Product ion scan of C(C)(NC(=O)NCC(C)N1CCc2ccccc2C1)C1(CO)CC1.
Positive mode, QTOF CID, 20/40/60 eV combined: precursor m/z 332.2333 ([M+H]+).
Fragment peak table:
strong (>30%): 101.072 [C4H9N2O+] 217.134 [C13H17N2O+] 332.234 [C19H30N3O2+]
medium (5-30%): 81.071 [C6H9+] 113.071 [C5H9N2O+] 134.097 [C9H12N+] 174.128 [C12H16N+] 191.155 [C12H19N2+] 199.145 [C10H19N2O2+]
weak (<5%): 79.055 [C6H7+] 82.066 [C5H8N+] 84.045 [C4H6NO+] 105.070 [C8H9+] 116.108 [C6H14NO+] 117.070 [C9H9+] 119.086 [C9H11+] 181.134 [C10H17N2O+]
CCS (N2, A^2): 185.2
